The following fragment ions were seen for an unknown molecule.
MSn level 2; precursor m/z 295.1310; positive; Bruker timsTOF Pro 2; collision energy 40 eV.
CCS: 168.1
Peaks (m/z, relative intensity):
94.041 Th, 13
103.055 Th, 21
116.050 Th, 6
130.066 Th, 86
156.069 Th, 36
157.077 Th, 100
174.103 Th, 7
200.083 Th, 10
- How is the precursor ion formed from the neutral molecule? [M+H]+
- What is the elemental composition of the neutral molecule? C15H14N6O
- Identify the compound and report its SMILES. Nc1nccnc1C(=O)NCc1ccccc1-n1ccnc1
- Proper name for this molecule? 3-amino-N-{[2-(1H-imidazol-1-yl)phenyl]methyl}pyrazine-2-carboxamide
